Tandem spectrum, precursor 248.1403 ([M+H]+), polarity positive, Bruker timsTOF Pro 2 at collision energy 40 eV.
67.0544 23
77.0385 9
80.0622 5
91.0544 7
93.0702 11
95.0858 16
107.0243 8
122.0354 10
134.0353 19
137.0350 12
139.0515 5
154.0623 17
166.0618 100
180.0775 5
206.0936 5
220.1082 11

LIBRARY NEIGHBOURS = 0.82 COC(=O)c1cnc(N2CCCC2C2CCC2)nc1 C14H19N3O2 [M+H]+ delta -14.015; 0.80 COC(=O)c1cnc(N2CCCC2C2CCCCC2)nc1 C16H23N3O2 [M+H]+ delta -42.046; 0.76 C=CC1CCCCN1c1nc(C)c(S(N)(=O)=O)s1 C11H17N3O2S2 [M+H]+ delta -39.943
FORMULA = C13H17N3O2
GROUPS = ester; methoxy; pyrrolidine; pyrimidine
SMILES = COC(=O)c1cnc(N2CCCC23CCC3)nc1
